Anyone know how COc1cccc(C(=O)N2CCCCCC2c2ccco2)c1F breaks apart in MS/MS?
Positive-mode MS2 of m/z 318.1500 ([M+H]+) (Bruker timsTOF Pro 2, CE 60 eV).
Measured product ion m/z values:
strong (>30%): 77.040 95.030 [C6H4F+] 110.017 [C6H3FO+] 125.040 [C7H6FO+] 153.035 [C8H6FO2+]
medium (5-30%): 74.016 75.024 79.055 81.034 82.022 [C5H3F+] 91.055 [C7H7+] 97.045 [C6H6F+] 112.033 [C6H5FO+]
weak (<5%): 81.015 [C5H2F+] 81.071 [C6H9+]
CCS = 169.4
